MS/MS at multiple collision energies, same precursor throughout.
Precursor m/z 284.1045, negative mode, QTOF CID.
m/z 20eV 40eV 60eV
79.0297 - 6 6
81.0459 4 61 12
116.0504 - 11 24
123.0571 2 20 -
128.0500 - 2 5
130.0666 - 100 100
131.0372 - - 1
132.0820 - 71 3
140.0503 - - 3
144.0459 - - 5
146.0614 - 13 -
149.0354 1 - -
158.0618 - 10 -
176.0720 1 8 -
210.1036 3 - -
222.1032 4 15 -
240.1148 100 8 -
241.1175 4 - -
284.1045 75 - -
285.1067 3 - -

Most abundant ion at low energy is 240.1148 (C14H14N3O-); at high energy it is 130.0666 (C9H8N-).
1. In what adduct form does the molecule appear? [M-H]-
2. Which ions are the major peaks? 240.1148 C14H14N3O-, 222.1032 C14H12N3-, 146.0614 C9H8NO-, 132.0820 C9H10N-, 130.0666 C9H8N-, 123.0571 C6H7N2O-, 116.0504 C8H6N-, 81.0459 C4H5N2-
3. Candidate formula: C15H15N3O3
4. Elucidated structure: Cc1c[nH]nc1C(=O)N1CC(CC(=O)O)c2ccccc21
